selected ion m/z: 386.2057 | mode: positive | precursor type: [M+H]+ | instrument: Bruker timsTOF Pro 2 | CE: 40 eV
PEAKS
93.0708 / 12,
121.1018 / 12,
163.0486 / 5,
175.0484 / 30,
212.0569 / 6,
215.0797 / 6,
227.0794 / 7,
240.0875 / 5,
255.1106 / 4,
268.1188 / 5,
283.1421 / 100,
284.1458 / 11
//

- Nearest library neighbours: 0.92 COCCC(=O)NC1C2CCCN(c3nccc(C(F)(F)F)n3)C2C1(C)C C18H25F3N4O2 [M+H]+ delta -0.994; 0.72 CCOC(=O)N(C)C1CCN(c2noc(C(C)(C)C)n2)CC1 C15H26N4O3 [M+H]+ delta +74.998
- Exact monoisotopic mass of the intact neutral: 385.1977
- Possible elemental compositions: C14H24FN9O3 (-0.5 ppm), C16H36ClN3OS2 (-1.1 ppm), C19H26F3N3O2 (+1.8 ppm), C15H33FN3O3PS (+5.2 ppm); 62 CHNOPSFCl formulas within 10 ppm
- Proposed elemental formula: C19H26F3N3O2
- What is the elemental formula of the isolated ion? C19H27F3N3O2+
- What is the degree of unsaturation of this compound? 7
- Write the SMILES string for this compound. COCCC(=O)NC1C2CCCN(c3ccc(C(F)(F)F)cn3)C2C1(C)C
- Library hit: N-{8,8-dimethyl-2-[5-(trifluoromethyl)pyridin-2-yl]-2-azabicyclo[4.2.0]octan-7-yl}-3-methoxypropanamide
